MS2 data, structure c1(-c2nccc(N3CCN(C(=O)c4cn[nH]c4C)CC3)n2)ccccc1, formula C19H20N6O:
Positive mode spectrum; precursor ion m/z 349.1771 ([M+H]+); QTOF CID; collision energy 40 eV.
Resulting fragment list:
data:
- [70.0658, 2, "C4H8N+"]
- [109.0403, 90, "C5H5N2O+"]
- [138.1032, 3, "C7H12N3+"]
- [155.0603, 2, "C10H7N2+"]
- [157.0765, 3, "C10H9N2+"]
- [170.0841, 2]
- [171.0908, 8]
- [172.0877, 11, "C10H10N3+"]
- [178.0979, 74, "C9H12N3O+"]
- [184.0878, 3, "C11H10N3+"]
- [185.0945, 2]
- [198.1031, 73, "C12H12N3+"]
- [241.1455, 100, "C14H17N4+"]
- [349.1782, 24, "C19H21N6O+"]
Collision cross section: 191.4
